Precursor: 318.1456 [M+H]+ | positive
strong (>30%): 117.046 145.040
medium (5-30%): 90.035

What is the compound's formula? C16H19N3O4
What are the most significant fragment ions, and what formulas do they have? 145.040 C8H5N2O+; 117.046 C7H5N2+; 90.035 C6H4N+
SMILES: C(OCC1CCN(C(=O)c2cc3cccnc3[nH]2)CC1)C(=O)O
Substance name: 2-[(1-{1H-pyrrolo[2,3-b]pyridine-2-carbonyl}piperidin-4-yl)methoxy]acetic acid
Instrument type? Bruker timsTOF Pro 2
Collision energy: 60 eV
CCS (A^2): 170.7
